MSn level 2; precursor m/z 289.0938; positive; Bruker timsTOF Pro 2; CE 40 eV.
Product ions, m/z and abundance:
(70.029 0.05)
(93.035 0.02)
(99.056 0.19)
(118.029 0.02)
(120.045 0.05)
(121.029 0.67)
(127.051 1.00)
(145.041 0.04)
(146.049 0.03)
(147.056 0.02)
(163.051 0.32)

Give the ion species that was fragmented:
[M+H]+
Give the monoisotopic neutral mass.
288.0859
State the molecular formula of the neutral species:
C13H12N4O4
Formula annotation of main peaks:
163.051 C8H7N2O2+, 127.051 C5H7N2O2+, 120.045 C7H6NO+, 99.056 C4H7N2O+, 70.029 C3H4NO+
Structure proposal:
c1cc(-c2nnco2)ccc1OCC(=O)N1CCNC1=O
